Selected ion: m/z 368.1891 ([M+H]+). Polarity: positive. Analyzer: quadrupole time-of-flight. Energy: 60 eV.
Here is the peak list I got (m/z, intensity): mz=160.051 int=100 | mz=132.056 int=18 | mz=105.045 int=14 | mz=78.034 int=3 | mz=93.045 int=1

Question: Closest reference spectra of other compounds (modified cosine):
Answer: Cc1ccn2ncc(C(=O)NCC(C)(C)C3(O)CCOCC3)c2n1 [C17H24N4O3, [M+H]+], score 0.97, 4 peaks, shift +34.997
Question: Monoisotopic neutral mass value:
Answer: 367.1808
Question: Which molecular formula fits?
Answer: C20H22FN5O
Question: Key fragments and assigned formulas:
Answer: 160.051 C8H6N3O+; 105.045 C6H5N2+
Question: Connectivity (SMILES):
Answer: Cc1ccn2ncc(C(=O)N3CCN(Cc4ccc(F)cc4)CC3C)c2n1
